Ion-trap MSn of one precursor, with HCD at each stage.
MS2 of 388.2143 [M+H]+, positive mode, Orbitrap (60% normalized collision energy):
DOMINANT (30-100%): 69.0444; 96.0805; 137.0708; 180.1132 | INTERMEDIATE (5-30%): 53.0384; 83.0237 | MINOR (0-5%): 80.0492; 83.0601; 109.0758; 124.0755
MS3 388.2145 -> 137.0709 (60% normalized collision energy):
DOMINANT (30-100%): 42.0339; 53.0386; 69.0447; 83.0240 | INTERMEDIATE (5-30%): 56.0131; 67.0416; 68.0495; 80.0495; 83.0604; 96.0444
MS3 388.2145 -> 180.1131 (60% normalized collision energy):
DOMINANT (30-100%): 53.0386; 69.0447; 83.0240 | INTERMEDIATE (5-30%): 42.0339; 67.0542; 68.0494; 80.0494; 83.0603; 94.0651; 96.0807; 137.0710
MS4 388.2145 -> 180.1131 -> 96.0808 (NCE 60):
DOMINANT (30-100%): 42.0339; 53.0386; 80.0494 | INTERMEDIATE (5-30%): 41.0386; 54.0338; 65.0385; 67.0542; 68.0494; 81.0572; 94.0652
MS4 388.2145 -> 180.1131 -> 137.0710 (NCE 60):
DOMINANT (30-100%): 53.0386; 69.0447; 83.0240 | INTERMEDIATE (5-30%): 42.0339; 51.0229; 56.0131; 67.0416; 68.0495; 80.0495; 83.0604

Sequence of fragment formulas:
C20H27FN5O2+ -(C13H18FN3O)-> C7H9N2O+
C20H27FN5O2+ -(C11H13FN2O)-> C9H14N3O+ -(C3H4N2O)-> C6H10N+
C20H27FN5O2+ -(C11H13FN2O)-> C9H14N3O+ -(C2H5N)-> C7H9N2O+
Q: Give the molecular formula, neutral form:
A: C20H26FN5O2
Q: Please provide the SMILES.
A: Cc1noc(C2CCN(CC(=O)N3CCN(c4ccccc4F)CC3)CC2)n1
